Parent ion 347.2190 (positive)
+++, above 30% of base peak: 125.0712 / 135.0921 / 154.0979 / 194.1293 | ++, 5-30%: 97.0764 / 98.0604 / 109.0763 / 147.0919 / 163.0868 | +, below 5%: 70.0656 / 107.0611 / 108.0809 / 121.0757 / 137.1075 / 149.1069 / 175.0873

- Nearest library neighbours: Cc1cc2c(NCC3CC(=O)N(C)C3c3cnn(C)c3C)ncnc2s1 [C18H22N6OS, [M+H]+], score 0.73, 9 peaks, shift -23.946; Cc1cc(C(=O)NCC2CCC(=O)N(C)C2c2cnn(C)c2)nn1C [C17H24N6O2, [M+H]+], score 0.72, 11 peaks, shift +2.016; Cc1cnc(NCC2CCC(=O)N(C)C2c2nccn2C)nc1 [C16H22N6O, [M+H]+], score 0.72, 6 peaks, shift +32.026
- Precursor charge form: [M+NH4]+
- Possible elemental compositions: C17H23N5O2 (0.0 ppm), C12H26F3N5S (-2.8 ppm), C11H28ClN5O4 (+6.7 ppm); 25 CHNOPSFCl formulas within 10 ppm
- What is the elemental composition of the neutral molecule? C17H23N5O2
- Rings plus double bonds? 9
- Can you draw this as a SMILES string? C(CCNC(=O)N1CCC(C(N)=O)CC1)c1nc2ccccc2[nH]1
- What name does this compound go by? N1-[3-(1H-1,3-benzodiazol-2-yl)propyl]piperidine-1,4-dicarboxamide
- Instrument: Bruker timsTOF Pro 2
- Which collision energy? 40 eV
- Collision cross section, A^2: 182.8
